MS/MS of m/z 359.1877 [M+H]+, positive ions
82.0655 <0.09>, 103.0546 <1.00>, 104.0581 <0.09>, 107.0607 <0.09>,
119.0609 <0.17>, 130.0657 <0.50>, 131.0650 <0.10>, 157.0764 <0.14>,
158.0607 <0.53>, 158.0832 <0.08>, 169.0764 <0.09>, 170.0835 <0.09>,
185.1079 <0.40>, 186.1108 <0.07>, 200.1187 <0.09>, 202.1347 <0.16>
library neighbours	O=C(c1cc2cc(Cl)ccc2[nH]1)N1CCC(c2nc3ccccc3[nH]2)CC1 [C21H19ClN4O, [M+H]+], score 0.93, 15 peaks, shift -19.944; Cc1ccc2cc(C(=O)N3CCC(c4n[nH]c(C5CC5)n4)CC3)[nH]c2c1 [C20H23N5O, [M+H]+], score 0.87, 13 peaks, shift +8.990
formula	C22H22N4O
fragments	202.1347 C12H16N3+, 185.1079 C12H13N2+, 170.0835 C11H10N2+, 169.0764 C11H9N2+, 158.0607 C10H8NO+, 157.0764 C10H9N2+, 130.0657 C9H8N+, 119.0609 C7H7N2+
smiles	Cc1ccc2cc(C(=O)N3CCC(c4nc5ccccc5[nH]4)CC3)[nH]c2c1
name	2-[1-(6-methyl-1H-indole-2-carbonyl)piperidin-4-yl]-1H-1,3-benzodiazole
instrument	Bruker timsTOF Pro 2
collision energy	60 eV
ccs	191.0
